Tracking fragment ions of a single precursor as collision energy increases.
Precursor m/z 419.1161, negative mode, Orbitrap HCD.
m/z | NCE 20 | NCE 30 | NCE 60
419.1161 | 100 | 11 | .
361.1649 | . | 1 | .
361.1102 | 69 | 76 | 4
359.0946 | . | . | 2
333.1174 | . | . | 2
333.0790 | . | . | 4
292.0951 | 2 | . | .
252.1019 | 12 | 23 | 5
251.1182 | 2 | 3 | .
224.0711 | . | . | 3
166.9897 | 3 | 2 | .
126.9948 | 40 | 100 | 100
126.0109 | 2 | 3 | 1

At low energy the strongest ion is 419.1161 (C24H20ClN2O3-), but at high energy 126.9948 (C6H4ClO-) outgrows it.
1. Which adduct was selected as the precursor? [M-H]-
2. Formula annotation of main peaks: 361.1102 C22H18ClN2O-; 252.1019 C16H14NO2-; 126.9948 C6H4ClO-
3. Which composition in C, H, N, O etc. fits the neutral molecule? C24H21ClN2O3
4. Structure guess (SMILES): O=C(COc1ccc(Cl)cc1)Nc1ccc2c(c1)N(C(=O)c1ccccc1)CCC2
5. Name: N-(1-benzoyl-1,2,3,4-tetrahydroquinolin-7-yl)-2-(4-chlorophenoxy)acetamide
